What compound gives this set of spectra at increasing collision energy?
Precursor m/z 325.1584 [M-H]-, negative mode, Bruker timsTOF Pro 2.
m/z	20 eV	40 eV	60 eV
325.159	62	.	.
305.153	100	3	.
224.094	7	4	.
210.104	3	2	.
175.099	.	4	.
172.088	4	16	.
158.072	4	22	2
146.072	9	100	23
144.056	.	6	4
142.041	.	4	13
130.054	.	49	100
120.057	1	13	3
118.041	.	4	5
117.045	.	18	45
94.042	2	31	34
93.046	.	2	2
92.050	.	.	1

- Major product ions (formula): 305.153 C17H17N6-; 172.088 C10H10N3-; 158.072 C9H8N3-; 146.072 C8H8N3-; 120.057 C6H6N3-; 117.045 C7H5N2-; 94.042 C4H4N3-
- What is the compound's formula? C17H19FN6
- Which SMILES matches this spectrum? FC1CC(CNCc2cccc3cn[nH]c23)N(c2cccnn2)C1
